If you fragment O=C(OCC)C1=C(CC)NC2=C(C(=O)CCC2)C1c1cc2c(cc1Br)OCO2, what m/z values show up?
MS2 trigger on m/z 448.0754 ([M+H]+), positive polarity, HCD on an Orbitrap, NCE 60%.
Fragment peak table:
mz;I;Annotation
174.0911;2;C11H12NO+
202.0860;9;C12H12NO2+
220.0966;100;C12H14NO3+
248.1279;9;C14H18NO3+
